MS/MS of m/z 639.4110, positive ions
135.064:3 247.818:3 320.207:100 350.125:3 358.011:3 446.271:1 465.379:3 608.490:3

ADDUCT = [2M+H]+
NEUTRAL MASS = 319.2008
FORMULA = C16H25N5O2
INSTRUMENT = Bruker timsTOF Pro 2
COLLISION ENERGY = 20 eV
CCS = 234.8
